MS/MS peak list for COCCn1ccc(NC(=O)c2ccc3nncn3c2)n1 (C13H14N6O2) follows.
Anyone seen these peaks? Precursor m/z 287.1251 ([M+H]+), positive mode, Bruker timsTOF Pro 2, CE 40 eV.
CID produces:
{120.0561, 1.00} = C6H6N3+
{136.0509, 0.44} = C6H6N3O+
{93.0450, 0.36} = C5H5N2+
{269.1154, 0.21} = C13H13N6O+
{119.0481, 0.21}
{146.0354, 0.21} = C7H4N3O+
{118.0404, 0.18} = C6H4N3+
{168.0772, 0.18} = C7H10N3O2+
CCS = 162.2
